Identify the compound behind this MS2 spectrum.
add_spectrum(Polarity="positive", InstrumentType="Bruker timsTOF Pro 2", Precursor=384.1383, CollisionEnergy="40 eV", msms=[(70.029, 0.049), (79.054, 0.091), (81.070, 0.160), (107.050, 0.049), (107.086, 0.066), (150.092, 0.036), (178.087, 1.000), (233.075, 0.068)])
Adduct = [M+H]+
Formula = C20H21N3O3S
Smiles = c12sc(NC(=O)C(C)N3C(=O)C4CC=CCC4C3=O)c(C#N)c1CCCC2
